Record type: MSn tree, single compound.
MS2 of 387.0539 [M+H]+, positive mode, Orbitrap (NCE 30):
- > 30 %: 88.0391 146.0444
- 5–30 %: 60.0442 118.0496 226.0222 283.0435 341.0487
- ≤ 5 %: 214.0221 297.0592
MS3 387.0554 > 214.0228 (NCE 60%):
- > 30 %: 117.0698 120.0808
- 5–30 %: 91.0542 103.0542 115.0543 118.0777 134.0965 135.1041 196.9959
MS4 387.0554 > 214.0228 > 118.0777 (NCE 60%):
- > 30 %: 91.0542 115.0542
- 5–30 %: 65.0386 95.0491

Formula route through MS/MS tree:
C15H20BrN2O5+ -(C6H7NO5)-> C9H13BrN+ -(BrH3N)-> C9H10+
formula: C15H19BrN2O5
class: Amino acids, peptides, and analogues
smiles: Cc1cc(C)c(NC(=O)CN(CC(=O)O)CC(=O)O)c(C)c1Br
name: Mebrofenin
